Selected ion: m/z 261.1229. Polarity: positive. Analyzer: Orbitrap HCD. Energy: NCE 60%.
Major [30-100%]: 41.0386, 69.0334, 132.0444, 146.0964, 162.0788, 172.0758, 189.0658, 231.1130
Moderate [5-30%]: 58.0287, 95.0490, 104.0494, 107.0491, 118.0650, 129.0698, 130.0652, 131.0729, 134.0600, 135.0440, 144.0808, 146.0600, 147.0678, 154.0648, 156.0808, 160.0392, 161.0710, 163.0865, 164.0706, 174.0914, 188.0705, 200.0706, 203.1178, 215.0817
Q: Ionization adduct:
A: [M+H]+
Q: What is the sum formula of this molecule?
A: C14H16N2O3
Q: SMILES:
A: C1OCC1(C)C(=O)Nc1cccc2c1CN(C)C2=O
